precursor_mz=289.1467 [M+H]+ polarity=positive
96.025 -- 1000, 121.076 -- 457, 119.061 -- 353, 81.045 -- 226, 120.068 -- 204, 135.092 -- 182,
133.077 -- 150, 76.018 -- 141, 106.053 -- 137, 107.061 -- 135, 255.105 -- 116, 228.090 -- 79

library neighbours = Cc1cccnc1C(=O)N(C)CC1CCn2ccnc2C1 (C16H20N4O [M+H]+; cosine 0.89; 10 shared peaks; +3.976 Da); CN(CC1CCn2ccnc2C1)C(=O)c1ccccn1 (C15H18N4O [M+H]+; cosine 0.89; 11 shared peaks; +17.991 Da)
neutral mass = 288.1386
formula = C15H17FN4O
precursor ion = C15H18FN4O+
rdbe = 9
smiles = CN(CC1CCn2ccnc2C1)C(=O)c1ccc(F)cn1
instrument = Bruker timsTOF Pro 2
collision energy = 60 eV
ccs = 162.3
